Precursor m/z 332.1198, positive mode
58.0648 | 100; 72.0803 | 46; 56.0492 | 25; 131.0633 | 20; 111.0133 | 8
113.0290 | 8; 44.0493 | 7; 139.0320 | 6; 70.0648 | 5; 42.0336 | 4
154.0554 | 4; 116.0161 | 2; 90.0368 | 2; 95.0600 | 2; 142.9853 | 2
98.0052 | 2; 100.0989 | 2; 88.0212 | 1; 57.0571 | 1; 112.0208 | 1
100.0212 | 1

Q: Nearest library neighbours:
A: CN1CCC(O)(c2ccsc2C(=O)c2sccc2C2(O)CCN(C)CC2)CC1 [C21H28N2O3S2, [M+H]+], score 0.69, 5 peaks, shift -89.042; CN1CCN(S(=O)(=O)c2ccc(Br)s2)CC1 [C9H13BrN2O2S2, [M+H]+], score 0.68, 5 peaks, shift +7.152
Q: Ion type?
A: [M+H]+
Q: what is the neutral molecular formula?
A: C12H21N5O2S2
Q: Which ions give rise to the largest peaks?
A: 131.0633 C5H11N2S+, 58.0648 C3H8N+, 56.0492 C3H6N+
Q: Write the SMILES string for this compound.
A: CNC(=C[N+](=O)[O-])NCCSCc1csc(CN(C)C)n1
Q: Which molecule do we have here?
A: Axid Ar
Q: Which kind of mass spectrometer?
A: Orbitrap ID-X
Q: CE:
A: 60% (normalized)
